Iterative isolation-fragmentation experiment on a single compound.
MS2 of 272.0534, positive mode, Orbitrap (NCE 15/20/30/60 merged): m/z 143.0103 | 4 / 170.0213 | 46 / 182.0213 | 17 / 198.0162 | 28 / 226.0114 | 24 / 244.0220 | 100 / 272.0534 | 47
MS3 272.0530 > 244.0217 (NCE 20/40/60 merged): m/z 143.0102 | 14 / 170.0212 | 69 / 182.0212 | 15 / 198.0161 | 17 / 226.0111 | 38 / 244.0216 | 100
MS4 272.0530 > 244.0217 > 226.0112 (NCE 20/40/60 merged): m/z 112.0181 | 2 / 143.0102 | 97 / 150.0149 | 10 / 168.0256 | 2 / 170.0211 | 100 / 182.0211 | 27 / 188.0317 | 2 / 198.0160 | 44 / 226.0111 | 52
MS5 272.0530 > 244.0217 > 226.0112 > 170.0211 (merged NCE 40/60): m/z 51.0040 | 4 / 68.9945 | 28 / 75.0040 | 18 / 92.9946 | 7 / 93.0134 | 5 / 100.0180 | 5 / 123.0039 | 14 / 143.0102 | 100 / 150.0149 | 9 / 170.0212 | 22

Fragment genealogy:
C12H9F3NO3+ -(C2H4)-> C10H5F3NO3+ -(H2O)-> C10H3F3NO2+ -(C2O2)-> C8H3F3N+
adduct: [M+H]+
formula: C12H8F3NO3
smiles: Fc1c(F)c(F)cc2c(=O)c(C(=O)OCC)c[nH]c12
